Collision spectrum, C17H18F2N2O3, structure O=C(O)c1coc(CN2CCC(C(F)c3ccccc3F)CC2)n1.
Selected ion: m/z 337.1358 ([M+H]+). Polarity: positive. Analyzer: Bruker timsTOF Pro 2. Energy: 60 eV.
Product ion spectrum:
Big peaks [> 30 %]: 109.0458
Mid-size peaks [5–30 %]: 146.0535 204.1191 135.0607 [C9H8F+] 147.0608 [C10H8F+] 88.0569 133.0456 127.0362 [C7H5F2+]
Collision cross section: 180.5
